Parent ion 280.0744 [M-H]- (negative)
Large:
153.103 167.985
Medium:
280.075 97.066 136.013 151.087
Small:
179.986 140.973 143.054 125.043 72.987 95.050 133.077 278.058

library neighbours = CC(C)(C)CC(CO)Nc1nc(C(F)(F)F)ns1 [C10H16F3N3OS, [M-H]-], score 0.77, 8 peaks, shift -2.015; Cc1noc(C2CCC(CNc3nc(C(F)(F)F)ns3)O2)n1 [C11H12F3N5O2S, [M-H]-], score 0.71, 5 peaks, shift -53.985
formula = C10H14F3N3OS
fragments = 179.986 C4HF3N3S-, 167.985 C3HF3N3S-, 97.066 C6H9O-
smiles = OC1CCCCC1CNc1nc(C(F)(F)F)ns1
name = 2-({[3-(trifluoromethyl)-1,2,4-thiadiazol-5-yl]amino}methyl)cyclohexan-1-ol
instrument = Bruker timsTOF Pro 2
collision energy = 40 eV
ccs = 158.6
